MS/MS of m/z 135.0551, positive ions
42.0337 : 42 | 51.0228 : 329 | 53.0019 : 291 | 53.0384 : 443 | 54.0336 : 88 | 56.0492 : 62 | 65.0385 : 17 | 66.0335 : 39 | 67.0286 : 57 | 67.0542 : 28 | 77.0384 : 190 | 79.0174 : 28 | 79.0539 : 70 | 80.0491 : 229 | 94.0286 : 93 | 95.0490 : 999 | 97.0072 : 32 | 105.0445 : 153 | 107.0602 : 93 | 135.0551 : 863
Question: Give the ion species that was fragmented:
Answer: [M+H-H2O]+
Question: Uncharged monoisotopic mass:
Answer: 152.0586
Question: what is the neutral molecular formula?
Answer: C7H8N2O2
Question: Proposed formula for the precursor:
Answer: C7H7N2O+
Question: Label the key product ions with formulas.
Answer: 107.0602 C6H7N2+; 105.0445 C6H5N2+; 67.0286 C3H3N2+
Question: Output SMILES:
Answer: [nH]1nc(C(=O)O)cc1C1CC1
Question: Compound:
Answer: 3-cyclopropyl-1H-pyrazole-5-carboxylic acid
Question: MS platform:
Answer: Orbitrap ID-X, MSn scans merged into one pseudo-MS2
Question: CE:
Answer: stepped or merged NCE 20/30/40/45/60
